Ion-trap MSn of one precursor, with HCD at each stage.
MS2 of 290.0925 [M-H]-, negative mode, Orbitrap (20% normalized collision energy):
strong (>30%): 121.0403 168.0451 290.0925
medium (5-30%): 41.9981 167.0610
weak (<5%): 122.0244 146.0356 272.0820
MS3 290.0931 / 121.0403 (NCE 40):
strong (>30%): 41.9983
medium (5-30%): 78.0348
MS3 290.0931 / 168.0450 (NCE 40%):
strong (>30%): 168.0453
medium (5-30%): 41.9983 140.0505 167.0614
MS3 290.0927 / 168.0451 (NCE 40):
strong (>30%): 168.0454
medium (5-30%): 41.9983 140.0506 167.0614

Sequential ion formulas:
C17H12N3O2-, minus C11H7NO gives C6H5N2O-
C17H12N3O2-, minus C6H6N2O gives C11H6NO-
C17H12N3O2-, minus C6H6N2O gives C11H6NO-
What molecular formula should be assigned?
C17H13N3O2
Inferred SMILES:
O=C(NN=Cc1c(O)ccc2ccccc12)c1ccncc1
